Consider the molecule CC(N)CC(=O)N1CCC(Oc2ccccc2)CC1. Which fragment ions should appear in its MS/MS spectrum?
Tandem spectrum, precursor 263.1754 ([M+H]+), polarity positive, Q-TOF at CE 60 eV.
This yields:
70.0647 43 C4H8N+
77.0393 934 C6H5+
79.0554 218 C6H7+
82.0663 59 C5H8N+
84.0816 999 C5H10N+
91.0547 119 C7H7+
95.0501 56 C6H7O+
98.0611 41 C5H8NO+
103.0546 56 C8H7+
105.0700 315 C8H9+
107.0502 240 C7H7O+
112.0768 80 C6H10NO+
115.0549 41 C9H7+
126.0910 70 C7H12NO+
127.0552 50 C10H7+
133.0655 123 C9H9O+
